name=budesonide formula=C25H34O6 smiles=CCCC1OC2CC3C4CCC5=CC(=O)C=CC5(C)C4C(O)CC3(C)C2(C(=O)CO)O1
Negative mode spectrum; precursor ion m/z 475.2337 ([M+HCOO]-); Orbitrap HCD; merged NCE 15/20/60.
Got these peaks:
major: 44.998 357.169 475.232
moderate: 339.159
minor: 107.050 109.065 135.045 172.053
